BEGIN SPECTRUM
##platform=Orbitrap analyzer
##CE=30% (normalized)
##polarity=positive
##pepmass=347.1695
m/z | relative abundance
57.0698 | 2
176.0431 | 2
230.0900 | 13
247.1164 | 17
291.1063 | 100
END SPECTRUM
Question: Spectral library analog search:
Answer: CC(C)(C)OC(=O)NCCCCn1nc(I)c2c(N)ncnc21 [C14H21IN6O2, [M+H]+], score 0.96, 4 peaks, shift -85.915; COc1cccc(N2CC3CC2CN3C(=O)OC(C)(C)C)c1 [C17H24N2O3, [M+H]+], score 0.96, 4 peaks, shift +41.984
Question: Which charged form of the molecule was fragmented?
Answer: [M+H]+
Question: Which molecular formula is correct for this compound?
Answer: C15H21F3N4O2
Question: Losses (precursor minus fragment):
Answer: C4H8 (butene) to 291.1063; C5H8O2 (a Boc group, as isobutene + CO2) to 247.1164
Question: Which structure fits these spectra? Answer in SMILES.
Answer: CC(C)(C)OC(=O)NC1CCN(c2cc(C(F)(F)F)ncn2)CC1
